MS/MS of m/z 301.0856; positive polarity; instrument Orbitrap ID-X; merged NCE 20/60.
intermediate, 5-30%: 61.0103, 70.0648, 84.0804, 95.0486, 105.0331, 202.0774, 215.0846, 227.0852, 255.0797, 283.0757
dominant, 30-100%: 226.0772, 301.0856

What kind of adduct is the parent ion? [M+H-H2O]+
Which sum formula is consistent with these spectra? C20H14O4
Detected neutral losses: H2O (water) to 283.0757; CH2O2 (formic acid (or H2O + CO)) to 255.0797
Fingerprint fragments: 105.0331 = benzoyl
Assigned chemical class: Benzophenones
Predicted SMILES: c1ccccc1-c1cc(C(=O)c2ccccc2C(=O)O)ccc1O
Identity: Fendizoic acid
